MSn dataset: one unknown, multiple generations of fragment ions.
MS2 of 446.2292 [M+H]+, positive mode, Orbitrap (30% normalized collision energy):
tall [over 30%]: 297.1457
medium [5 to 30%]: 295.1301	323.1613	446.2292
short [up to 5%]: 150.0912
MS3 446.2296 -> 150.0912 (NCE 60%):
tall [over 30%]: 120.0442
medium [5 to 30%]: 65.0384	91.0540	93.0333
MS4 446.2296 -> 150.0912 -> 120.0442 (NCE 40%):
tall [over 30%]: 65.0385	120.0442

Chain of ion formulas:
C24H28N7O2+ -(C15H16N6O)-> C9H12NO+ -(C2H6)-> C7H6NO+
- Candidate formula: C24H27N7O2
- Can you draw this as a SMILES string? COc1cccc(Nc2nc(N3CCN(c4ccccc4OC)CC3)nc3c2cnn3C)c1
